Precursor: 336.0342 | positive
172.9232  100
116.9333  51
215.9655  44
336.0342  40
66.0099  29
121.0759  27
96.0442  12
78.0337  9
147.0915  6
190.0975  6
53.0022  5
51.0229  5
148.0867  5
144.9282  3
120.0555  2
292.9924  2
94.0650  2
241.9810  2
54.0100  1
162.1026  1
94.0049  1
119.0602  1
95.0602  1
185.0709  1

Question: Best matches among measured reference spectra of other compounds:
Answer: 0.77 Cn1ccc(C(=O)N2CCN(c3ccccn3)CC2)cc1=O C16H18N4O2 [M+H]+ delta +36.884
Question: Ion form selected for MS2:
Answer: [M+H]+
Question: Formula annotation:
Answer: C14H14BrN3O2
Question: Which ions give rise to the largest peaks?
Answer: 215.9655 C7H7BrNO2+; 172.9232 C5H2BrO2+; 147.0915 C9H11N2+; 121.0759 C7H9N2+; 116.9333 C3H2Br+; 96.0442 C5H6NO+; 78.0337 C5H4N+; 66.0099 C4H2O+
Question: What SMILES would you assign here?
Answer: O=C(c1ccc(Br)o1)N1CCN(c2ccccn2)CC1
Question: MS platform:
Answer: Orbitrap ID-X, MSn scans merged into one pseudo-MS2
Question: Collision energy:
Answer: merged NCE 20/40/45/60
